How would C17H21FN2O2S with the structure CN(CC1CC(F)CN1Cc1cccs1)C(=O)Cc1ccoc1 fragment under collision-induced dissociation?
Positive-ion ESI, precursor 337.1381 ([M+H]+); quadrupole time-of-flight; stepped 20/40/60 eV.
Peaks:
97.0114	100
337.1389	36
306.0967	16
102.0721	8
133.1142	4
205.0324	3
253.1353	3
222.0935	2
121.0291	2
CCS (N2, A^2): 173.4
